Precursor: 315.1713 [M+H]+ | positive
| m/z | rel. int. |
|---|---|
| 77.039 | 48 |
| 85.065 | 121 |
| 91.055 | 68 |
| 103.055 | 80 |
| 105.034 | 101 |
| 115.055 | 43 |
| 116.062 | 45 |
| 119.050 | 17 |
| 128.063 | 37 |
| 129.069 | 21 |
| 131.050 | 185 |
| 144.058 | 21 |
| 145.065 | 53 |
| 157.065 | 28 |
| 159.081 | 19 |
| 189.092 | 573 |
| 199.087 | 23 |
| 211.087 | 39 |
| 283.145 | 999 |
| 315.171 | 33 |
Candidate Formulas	C9H24FN6O3P (+2.8 ppm), C18H22N2O3 (+3.1 ppm), C12H23N6O2P (+6.4 ppm); 36 CHNOPSFCl formulas within 10 ppm
Formula	C18H22N2O3
Precursor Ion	C18H23N2O3+
Fragments	283.145 C17H19N2O2+; 131.050 C9H7O+; 85.065 C5H9O+
Diagnostic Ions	91.055 = benzyl/tropylium; 77.039 = phenyl
Groups	methoxy; benzene ring
Smiles	COC1(c2noc(-c3ccc(C4CCCOC4)cc3)n2)CCC1
Instrument	Bruker timsTOF Pro 2
Collision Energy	stepped 20/40/60 eV
